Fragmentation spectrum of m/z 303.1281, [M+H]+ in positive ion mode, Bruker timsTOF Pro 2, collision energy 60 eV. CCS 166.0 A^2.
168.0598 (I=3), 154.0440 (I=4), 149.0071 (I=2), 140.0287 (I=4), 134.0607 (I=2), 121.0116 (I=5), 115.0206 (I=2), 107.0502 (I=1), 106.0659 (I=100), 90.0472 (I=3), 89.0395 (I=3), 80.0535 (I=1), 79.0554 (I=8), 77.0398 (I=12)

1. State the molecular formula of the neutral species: C15H18N4OS
2. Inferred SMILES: NC(=O)c1ccc(CSc2nnc3n2CCCCC3)cc1
